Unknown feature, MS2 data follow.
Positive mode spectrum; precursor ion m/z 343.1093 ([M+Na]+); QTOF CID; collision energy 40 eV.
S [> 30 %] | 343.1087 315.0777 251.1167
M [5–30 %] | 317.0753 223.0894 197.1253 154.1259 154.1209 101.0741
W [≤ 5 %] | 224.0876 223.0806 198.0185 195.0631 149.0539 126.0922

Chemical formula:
C16H20N2O3S
Output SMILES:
O=C(CCN1CCCS1(=O)=O)N1C2CCC1c1ccccc12
